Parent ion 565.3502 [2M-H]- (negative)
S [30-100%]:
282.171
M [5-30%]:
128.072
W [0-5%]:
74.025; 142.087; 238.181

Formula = C15H25NO4
Fragments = 282.171 C15H24NO4-; 142.087 C7H12NO2-; 128.072 C6H10NO2-
Groups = carboxylic acid; amide; piperidine
Name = 1-{2-[(3-methylcyclohexyl)oxy]acetyl}piperidine-4-carboxylic acid
Smiles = CC1CCCC(OCC(=O)N2CCC(C(=O)O)CC2)C1
Instrument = Bruker timsTOF Pro 2
Collision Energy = 60 eV
Ccs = 246.1
